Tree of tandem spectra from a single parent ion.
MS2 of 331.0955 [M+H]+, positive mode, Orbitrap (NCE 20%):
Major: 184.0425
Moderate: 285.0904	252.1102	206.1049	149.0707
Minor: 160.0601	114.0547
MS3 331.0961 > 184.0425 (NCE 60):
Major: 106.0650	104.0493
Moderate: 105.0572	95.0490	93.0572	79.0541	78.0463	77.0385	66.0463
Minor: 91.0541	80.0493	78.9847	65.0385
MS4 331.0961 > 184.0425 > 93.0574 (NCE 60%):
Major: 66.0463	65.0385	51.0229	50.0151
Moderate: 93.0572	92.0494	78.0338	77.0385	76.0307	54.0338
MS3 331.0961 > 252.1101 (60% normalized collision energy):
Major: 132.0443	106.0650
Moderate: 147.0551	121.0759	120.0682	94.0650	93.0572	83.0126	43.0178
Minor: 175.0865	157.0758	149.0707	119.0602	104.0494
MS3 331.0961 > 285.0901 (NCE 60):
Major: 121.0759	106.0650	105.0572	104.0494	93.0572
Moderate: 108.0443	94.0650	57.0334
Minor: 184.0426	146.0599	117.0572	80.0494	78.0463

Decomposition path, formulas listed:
C13H19N2O6S+ -(C5H9NO4)-> C8H10NO2S+ -(C2H3O2S)-> C6H7N+
C13H19N2O6S+ -(CH3O2S)-> C12H16N2O4+
C13H19N2O6S+ -(CH2O2)-> C12H17N2O4S+
{"formula": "C13H18N2O6S", "smiles": "c1ccc(NS(C)(=O)=O)c(CNC(=O)C(C)(OC)C(=O)O)c1"}
